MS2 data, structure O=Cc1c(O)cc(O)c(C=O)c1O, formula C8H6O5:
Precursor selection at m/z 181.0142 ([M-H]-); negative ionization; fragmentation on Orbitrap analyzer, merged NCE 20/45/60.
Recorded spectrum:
181.0133, int 100.0
178.9978, int 38.2
176.9823, int 8.8
153.0186, int 4.4
151.0030, int 8.7
135.0081, int 6.1
89.0027, int 7.8
83.0133, int 6.7
68.9976, int 12.7
67.0184, int 5.4
65.0027, int 36.2
41.0028, int 3.8
